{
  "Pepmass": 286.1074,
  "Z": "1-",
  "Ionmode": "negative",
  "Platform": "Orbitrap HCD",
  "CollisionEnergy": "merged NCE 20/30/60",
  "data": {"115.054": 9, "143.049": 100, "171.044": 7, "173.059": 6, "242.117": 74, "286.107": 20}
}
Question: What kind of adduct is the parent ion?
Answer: [M-H]-
Question: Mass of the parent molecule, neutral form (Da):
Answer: 287.1158
Question: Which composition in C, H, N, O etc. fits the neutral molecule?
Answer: C16H17NO4
Question: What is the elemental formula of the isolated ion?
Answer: C16H16NO4-
Question: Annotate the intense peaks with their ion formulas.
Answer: 242.117 C15H16NO2-; 173.059 C11H9O2-; 171.044 C11H7O2-; 143.049 C10H7O-; 115.054 C9H7-
Question: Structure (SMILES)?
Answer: CC(C)C(NC(=O)c1cc2ccccc2cc1O)C(=O)O
